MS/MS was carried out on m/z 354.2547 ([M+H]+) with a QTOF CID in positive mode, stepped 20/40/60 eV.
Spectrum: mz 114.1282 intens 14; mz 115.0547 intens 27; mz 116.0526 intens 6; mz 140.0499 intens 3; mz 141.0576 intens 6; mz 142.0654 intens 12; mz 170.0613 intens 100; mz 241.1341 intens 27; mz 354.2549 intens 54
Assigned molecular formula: C22H31N3O
Assigned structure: CCC1CCCN(C(C)(C)CNC(=O)c2ccc(C3(C#N)CC3)cc2)C1
